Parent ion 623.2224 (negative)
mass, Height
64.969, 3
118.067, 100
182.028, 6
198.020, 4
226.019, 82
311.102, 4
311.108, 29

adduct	[2M-H]-
formula	C14H20N2O4S
fragments	226.019 C9H8NO4S-, 182.028 C8H8NO2S-, 118.067 C8H8N-
smiles	CC1CCCN1S(=O)(=O)NC(Cc1ccccc1)C(=O)O
instrument	Bruker timsTOF Pro 2
collision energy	40 eV
ccs	235.7
